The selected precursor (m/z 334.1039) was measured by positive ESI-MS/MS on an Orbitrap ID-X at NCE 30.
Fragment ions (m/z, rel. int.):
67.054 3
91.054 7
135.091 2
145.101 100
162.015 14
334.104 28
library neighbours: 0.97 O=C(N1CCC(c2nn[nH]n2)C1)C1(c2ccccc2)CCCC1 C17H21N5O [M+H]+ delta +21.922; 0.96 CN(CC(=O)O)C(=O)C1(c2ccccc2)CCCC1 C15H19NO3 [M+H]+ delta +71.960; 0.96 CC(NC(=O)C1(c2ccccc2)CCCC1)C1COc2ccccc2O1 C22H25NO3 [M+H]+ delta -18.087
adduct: [M+H]+
formula: C16H19N3OS2
smiles: CCSc1nnc(NC(=O)C2(c3ccccc3)CCCC2)s1
name: N-[5-(ethylsulfanyl)-1,3,4-thiadiazol-2-yl]-1-phenylcyclopentanecarboxamide
